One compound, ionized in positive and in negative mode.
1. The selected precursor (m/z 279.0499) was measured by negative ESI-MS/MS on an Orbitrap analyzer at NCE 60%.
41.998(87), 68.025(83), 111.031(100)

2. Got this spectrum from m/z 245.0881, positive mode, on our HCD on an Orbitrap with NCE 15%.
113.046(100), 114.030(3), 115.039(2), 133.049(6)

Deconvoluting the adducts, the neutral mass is 244.0805 from 279.0499 as [M+Cl]-, 244.0808 from 245.0881 as [M+H]+.
FORMULA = C8H12N4O5
FRAGMENTS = from the [M+Cl]- precursor, 111.031 C3H3N4O-, 68.025 C2H2N3-, 41.998 CNO-
NAME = ribavirin
SMILES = NC(=O)c1ncn(C2OC(CO)C(O)C2O)n1
MAIN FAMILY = Trichocomaceae
